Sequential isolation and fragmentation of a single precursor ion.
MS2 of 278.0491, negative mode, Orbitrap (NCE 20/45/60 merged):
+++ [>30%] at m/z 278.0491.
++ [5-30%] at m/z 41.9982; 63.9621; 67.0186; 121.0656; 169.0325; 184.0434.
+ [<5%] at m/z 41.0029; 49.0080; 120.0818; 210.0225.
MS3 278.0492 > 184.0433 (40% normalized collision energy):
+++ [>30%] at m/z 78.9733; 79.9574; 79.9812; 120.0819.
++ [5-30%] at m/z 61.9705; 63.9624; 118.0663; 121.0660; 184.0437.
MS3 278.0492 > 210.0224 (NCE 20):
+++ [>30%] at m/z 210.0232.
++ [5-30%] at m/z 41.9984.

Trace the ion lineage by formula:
C13H12NO4S- -(C5H2O2)-> C8H10NO2S-
C13H12NO4S- -(C4H4O)-> C9H8NO3S-
ADDUCT	[M-H]-
FORMULA	C13H13NO4S
SMILES	c1ccc(C(=O)NS(=O)(=O)c2ccc(C)c(C)c2)o1
